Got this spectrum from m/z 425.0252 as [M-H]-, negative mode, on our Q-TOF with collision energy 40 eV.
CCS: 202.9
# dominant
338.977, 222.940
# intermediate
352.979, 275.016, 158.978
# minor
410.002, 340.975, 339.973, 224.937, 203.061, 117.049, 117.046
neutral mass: 426.0320
precursor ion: C17H15Cl2N4O3S-
fragments: 410.002 C16H12Cl2N4O3S-; 222.940 C7H5Cl2O2S-; 158.978 C7H5Cl2-
neutral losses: CH3 (a methyl radical) to 410.002
formula: C17H16Cl2N4O3S
rdbe: 11
groups: aniline nitrogen, sulfonamide, benzene ring, aryl chloride
name: 3,5-dichloro-N-{4-[5-(dimethylamino)-1,3,4-oxadiazol-2-yl]phenyl}-4-methylbenzene-1-sulfonamide
smiles: Cc1c(Cl)cc(S(=O)(=O)Nc2ccc(-c3nnc(N(C)C)o3)cc2)cc1Cl
